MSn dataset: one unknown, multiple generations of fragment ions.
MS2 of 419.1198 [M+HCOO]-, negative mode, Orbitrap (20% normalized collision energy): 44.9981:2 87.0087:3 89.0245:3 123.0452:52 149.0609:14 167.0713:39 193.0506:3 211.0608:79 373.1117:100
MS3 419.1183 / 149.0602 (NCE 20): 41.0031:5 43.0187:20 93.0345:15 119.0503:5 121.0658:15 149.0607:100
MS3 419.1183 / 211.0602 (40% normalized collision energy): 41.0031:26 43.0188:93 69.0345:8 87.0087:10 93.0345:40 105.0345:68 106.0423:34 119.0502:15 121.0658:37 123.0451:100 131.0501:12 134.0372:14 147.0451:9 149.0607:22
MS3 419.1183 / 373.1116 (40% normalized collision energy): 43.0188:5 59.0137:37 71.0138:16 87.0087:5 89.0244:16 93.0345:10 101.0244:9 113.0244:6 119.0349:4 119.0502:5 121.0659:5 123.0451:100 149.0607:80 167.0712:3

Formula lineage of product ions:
C17H23O12-, minus C8H14O10 gives C9H9O2-
C17H23O12-, minus C7H12O7 gives C10H11O5-
C17H23O12-, minus CH2O2 gives C16H21O10-
{"formula": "C16H22O10", "smiles": "OC1C(O)C(CO)OC(OC2OC=C(C(=O)O)C3CC=C(CO)C23)C1O", "name": "Geniposidic acid"}
